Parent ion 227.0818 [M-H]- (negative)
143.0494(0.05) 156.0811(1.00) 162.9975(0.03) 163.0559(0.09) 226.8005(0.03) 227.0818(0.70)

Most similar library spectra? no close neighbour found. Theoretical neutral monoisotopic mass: 228.0899. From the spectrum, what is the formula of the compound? C13H12N2O2. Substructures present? carboxylic acid, benzene ring, pyrazole. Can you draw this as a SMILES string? O=C(O)C1CC1c1cnn(-c2ccccc2)c1. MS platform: Orbitrap ID-X. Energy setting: 20% (normalized).
